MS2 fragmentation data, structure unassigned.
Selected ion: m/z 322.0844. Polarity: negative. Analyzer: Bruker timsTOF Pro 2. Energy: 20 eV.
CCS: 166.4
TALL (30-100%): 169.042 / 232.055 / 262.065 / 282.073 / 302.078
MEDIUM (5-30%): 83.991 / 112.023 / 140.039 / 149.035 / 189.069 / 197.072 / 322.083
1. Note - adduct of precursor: [M-H]-
2. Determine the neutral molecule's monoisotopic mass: 323.0915
3. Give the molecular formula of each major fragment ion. 282.073 C12H13FN3O2S-; 262.065 C12H12N3O2S-; 169.042 C7H6FN2O2-
4. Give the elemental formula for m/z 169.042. C7H6FN2O2-
5. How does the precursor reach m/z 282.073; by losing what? F2H2
6. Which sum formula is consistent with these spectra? C12H16F3N3O2S
7. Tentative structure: CC(NC(=O)C1COCCN1CC(F)(F)F)c1nccs1
8. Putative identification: N-[1-(1,3-thiazol-2-yl)ethyl]-4-(2,2,2-trifluoroethyl)morpholine-3-carboxamide
